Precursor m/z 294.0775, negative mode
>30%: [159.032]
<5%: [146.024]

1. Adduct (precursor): [M-H]-
2. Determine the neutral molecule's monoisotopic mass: 295.0845
3. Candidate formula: C17H13NO4
4. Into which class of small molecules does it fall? Organic acids and derivatives > Carboxylic acids and derivatives
5. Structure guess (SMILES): O=C(O)C(Cc1ccccc1)N1C(=O)c2ccccc2C1=O
6. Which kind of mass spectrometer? Orbitrap ID-X
7. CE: NCE 60%
